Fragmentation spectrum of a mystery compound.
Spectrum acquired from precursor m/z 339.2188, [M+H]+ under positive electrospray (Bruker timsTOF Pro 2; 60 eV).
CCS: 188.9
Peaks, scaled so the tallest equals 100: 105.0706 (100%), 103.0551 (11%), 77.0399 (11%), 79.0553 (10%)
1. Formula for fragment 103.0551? C8H7+
2. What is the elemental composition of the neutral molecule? C20H26N4O
3. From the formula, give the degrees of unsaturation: 10
4. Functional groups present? amide; tertiary amine; benzene ring; piperidine; pyrimidine
5. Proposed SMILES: Cc1cccc(CN2CCCCC2C(=O)NCc2ccnc(C)n2)c1
